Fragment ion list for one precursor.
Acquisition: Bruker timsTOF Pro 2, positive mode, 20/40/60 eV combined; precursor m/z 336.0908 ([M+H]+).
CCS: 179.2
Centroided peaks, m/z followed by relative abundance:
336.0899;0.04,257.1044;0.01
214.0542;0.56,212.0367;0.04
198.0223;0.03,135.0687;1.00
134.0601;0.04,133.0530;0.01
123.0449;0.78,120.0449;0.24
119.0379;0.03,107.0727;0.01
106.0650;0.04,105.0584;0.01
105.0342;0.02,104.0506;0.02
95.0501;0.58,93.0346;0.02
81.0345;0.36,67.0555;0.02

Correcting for [M+H]+, the parent compound comes out at 336.0908 - 1.0073 = 335.0835 Da.
Accurate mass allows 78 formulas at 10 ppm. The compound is C16H17NO5S (+2.3 ppm, 9 rings plus double bonds).
The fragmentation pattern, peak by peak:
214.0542 C9H12NO3S+, loss of C7H6O2
212.0367 C9H10NO3S+, loss of C7H8O2
135.0687 C8H9NO+, loss of C8H9O4S
123.0449 C7H7O2+, loss of C9H11NO3S
120.0449 C7H6NO+, loss of C9H12O4S
95.0501 C6H7O+, loss of C10H11NO4S
81.0345 C5H5O+, loss of C11H13NO4S
Substructures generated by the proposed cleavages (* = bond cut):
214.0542 *N1CCOc2ccc(S(C)(=O)=O)cc21
212.0367 *N1CCOc2ccc(S(C)(=O)=O)cc21
135.0687 *c1ccc2c(c1)N(*)CCO2
123.0449 *C(=O)CCc1ccoc1
The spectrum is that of 3-(furan-3-yl)-1-(6-methanesulfonyl-3,4-dihydro-2H-1,4-benzoxazin-4-yl)propan-1-one, C16H17NO5S, SMILES CS(=O)(=O)c1ccc2c(c1)N(C(=O)CCc1ccoc1)CCO2.
